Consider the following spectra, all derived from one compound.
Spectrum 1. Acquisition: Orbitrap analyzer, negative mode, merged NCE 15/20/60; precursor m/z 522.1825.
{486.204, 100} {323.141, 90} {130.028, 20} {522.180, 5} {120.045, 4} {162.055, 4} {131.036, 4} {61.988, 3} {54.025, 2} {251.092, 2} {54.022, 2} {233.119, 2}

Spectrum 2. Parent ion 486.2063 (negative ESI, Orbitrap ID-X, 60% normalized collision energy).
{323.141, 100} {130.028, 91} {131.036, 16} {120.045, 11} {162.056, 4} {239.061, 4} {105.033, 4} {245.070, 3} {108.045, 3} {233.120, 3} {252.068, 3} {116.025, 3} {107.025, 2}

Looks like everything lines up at 487.2131 from 522.1825 as [M+Cl]-; 487.2136 from 486.2063 as [M-H]- neutral.
{"formula": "C26H26FN7O2", "fragments": "from the [M+Cl]- precursor, 486.204 C26H25FN7O2-; 131.036 C6H3N4-", "smiles": "C=CC(=O)Nc1cccc(Oc2nc(Nc3ccc(N4CCN(C)CC4)c(F)c3)nc3[nH]ccc23)c1", "name": "Avitinib"}
